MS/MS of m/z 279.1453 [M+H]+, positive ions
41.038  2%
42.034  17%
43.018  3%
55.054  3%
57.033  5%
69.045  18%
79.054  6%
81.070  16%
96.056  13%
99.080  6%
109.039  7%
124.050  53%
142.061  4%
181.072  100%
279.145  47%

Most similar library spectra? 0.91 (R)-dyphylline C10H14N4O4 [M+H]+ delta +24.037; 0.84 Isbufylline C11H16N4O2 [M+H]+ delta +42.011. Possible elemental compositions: C13H18N4O3 (+0.5 ppm), C11H20F2N4S (+1.3 ppm), C8H19ClN8O (+3.6 ppm), C10H19FN4O4 (-3.6 ppm); 5 CHNOPSFCl formulas within 5 ppm. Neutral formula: C13H18N4O3. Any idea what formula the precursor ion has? C13H19N4O3+. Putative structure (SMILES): Cn1c(=O)c2c(ncn2CC2CCCOC2)n(C)c1=O. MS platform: Orbitrap ID-X, MSn scans merged into one pseudo-MS2. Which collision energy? merged NCE 20/30/40/60.
